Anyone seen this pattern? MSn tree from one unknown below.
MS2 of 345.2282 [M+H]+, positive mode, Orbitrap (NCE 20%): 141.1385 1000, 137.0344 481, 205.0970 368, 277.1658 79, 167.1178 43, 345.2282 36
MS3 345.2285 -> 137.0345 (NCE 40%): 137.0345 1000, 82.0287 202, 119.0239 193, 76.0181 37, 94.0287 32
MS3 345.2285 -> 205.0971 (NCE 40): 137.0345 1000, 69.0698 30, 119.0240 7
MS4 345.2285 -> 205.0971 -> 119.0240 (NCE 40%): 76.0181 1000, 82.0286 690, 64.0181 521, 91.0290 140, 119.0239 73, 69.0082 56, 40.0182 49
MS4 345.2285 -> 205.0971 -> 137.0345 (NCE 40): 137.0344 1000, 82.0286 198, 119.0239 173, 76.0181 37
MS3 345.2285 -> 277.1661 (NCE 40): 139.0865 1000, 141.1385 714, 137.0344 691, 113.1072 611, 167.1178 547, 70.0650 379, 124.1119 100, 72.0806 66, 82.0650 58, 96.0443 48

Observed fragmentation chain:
C19H29N4O2+ -(C13H24N2)-> C6H5N2O2+
C19H29N4O2+ -(C8H16N2)-> C11H13N2O2+ -(C5H10O)-> C6H3N2O+
C19H29N4O2+ -(C8H16N2)-> C11H13N2O2+ -(C5H8)-> C6H5N2O2+
C19H29N4O2+ -(C5H8)-> C14H21N4O2+
- What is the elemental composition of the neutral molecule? C19H28N4O2
- Translate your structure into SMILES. O=C(Nc1ccc(OC2CCCC2)nc1)N1CCC(N2CCCC2)C1
